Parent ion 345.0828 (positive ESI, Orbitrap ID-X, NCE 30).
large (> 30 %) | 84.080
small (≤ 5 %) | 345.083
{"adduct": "[M+H]+", "formula": "C18H17ClN2OS", "fragments": "84.080 C5H10N+", "rdbe": "11", "smiles": "O=C(CN1CCCC1)N1c2ccccc2Sc2ccc(Cl)cc21"}
